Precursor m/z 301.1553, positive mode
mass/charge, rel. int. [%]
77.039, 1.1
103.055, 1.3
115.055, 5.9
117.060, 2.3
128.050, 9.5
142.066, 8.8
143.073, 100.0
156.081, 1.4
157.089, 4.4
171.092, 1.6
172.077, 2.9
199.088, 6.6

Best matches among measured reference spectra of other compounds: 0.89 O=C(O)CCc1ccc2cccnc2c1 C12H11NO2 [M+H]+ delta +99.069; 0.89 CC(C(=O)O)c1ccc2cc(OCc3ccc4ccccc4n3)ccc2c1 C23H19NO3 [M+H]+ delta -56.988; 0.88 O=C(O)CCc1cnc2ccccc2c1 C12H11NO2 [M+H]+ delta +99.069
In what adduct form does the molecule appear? [M+H]+
Composition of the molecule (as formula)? C17H20N2O3
Major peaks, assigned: 199.088 C12H11N2O+, 143.073 C10H9N+, 142.066 C10H8N+, 128.050 C9H6N+
Give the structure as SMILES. CCCN(CC(=O)OC)C(=O)c1ccc2nc(C)ccc2c1
Any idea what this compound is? methyl 2-[1-(2-methylquinolin-6-yl)-N-propylformamido]acetate
Instrument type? Bruker timsTOF Pro 2
Which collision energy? 60 eV
CCS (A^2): 177.2
